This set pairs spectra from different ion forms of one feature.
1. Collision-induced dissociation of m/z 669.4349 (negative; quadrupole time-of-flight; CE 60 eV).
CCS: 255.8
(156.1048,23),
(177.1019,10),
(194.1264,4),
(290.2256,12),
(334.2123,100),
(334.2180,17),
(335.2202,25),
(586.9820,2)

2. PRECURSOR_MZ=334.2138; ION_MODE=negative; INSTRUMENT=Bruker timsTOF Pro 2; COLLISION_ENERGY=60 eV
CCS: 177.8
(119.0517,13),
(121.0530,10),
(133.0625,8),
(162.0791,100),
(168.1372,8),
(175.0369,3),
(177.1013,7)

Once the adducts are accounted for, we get 335.2211 from 669.4349 as [2M-H]-, 335.2211 from 334.2138 as [M-H]-.
Which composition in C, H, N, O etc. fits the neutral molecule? C18H29N3O3. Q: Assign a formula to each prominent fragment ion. from the [2M-H]- precursor, 334.2123 C18H28N3O3-; 290.2256 C17H28N3O-; 177.1019 C10H13N2O-; 156.1048 C8H14NO2-. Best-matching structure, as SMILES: Cc1nn(C)c(C)c1CC(C)C(=O)N1CCCC(CCC(=O)O)C1.
